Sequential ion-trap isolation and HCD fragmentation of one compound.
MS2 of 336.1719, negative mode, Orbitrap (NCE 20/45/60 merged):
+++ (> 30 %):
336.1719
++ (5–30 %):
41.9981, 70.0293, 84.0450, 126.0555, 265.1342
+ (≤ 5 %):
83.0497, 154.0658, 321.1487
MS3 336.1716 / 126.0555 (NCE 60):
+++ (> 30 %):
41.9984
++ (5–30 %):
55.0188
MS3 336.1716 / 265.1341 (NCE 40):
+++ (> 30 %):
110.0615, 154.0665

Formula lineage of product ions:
C20H22N3O2-, minus C14H14N2 gives C6H8NO2-
C20H22N3O2-, minus C3H5NO gives C17H17N2O-
- Which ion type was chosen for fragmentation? [M-H]-
- Write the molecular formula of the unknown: C20H23N3O2
- Top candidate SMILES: CC(NC(=O)C1(C)CCC(=O)NC1)c1ccc(-c2cccnc2)cc1
- Name: 3-methyl-6-oxo-N-{1-[4-(pyridin-3-yl)phenyl]ethyl}piperidine-3-carboxamide
